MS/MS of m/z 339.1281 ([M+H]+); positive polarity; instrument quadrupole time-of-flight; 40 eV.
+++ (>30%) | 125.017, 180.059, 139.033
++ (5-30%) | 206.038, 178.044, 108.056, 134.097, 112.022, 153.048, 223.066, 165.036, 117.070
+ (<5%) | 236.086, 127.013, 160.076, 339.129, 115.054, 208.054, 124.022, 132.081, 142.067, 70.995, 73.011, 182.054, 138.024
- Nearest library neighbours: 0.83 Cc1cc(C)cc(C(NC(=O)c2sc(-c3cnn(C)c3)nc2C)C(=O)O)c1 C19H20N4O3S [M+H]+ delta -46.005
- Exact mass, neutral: 338.1201
- Molecular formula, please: C18H18N4OS
- What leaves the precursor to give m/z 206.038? C9H11N
- Annotated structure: Cc1nc(-c2cnn(C)c2)sc1C(=O)NC1(c2ccccc2)CC1
